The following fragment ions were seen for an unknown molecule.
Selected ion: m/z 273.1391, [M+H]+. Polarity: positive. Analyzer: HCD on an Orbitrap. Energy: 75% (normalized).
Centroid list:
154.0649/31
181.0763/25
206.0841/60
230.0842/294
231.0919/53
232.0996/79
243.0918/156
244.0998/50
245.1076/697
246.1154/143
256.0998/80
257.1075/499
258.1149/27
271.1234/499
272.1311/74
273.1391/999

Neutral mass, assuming [M+H]+: 273.1391 - 1.0073 = 272.1318 Da.
Within 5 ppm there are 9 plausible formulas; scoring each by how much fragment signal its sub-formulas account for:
C8H21FN4O3S -0.1 ppm, 93%
C19H16N2 +1.7 ppm, 100%
C11H17F5N2 +2.3 ppm, 98%
C9H14F2N8 +3.2 ppm, 98%
C11H20N4O2S +4.1 ppm, 29%
C19H16N2 explains the most fragment signal, so it is taken as the formula (+1.7 ppm, 13 rings plus double bonds).
Can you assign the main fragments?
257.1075 C18H13N2+, loss of CH4
246.1154 C17H14N2+, loss of C2H3
245.1076 C17H13N2+, loss of ethylene (C2H4)
243.0918 C17H11N2+, loss of C2H6
230.0842 C16H10N2+, loss of C3H7
Conclusion: Sempervirene, C19H16N2, c1ccc2c3ccn4cc5c(cc4c-3nc2c1)CCCC5.
Anyone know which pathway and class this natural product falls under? Alkaloids > Tryptophan alkaloids > Carboline alkaloids
